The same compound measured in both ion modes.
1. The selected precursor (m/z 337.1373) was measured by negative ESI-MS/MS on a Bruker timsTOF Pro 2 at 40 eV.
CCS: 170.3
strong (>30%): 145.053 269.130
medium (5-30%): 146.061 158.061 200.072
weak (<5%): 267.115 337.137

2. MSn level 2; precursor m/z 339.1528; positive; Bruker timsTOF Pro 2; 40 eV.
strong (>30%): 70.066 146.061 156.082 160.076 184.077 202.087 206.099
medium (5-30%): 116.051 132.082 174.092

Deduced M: 338.1446 from 337.1373 as [M-H]-, 338.1455 from 339.1528 as [M+H]+.
Which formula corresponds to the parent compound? C17H20F2N2O3
Fragment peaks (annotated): from the [M-H]- precursor, 200.072 C12H10NO2-; 158.061 C10H8NO-; 146.061 C9H8NO-; 145.053 C9H7NO-
Tentative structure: O=C1Cc2cc(CCCC(=O)N3CCC(OC(F)F)C3)ccc2N1
